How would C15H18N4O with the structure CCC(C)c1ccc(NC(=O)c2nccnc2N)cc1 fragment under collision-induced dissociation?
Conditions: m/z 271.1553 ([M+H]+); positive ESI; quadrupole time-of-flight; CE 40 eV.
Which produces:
(67.0295 3)
(91.0545 6)
(94.0403 100)
(104.0625 2)
(105.0703 4)
(122.0352 5)
(150.1282 3)
(197.0826 7)
(223.0980 5)
(224.1060 4)
(253.1455 12)
